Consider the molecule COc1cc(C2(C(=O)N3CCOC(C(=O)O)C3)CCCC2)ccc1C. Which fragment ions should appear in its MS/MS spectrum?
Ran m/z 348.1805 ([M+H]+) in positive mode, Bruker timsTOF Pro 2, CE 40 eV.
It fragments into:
<productMz>67.054 105.070 123.081 135.081 189.128</productMz>
<ab>8 2 3 100 62</ab>
<assignment>"C5H7+" "C8H9+" "C8H11O+" "C9H11O+" "C13H17O+"</assignment>
